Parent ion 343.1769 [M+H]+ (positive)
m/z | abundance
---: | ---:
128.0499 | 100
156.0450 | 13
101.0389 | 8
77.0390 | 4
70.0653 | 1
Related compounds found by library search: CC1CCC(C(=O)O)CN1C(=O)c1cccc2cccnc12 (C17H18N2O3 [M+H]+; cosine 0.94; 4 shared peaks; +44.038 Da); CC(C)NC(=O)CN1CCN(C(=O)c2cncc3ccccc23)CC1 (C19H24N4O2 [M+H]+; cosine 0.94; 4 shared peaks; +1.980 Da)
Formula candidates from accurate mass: C18H22N4O3 (+1.3 ppm), C11H19FN10O2 (+5.8 ppm), C14H18N10O (+9.1 ppm), C16H29F3S2 (+9.8 ppm); 49 CHNOPSFCl formulas within 10 ppm
What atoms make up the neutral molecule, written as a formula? C18H22N4O3
What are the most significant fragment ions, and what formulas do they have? 156.0450 C10H6NO+; 128.0499 C9H6N+; 77.0390 C6H5+
Which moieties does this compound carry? amide; tertiary amine; benzene ring; pyridine; morpholine
Deduced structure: c1cccc2cncc(C(=O)N3CCOC(CN(C)CC(N)=O)C3)c12
Instrument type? Bruker timsTOF Pro 2
Energy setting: 60 eV
Collision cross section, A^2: 177.5
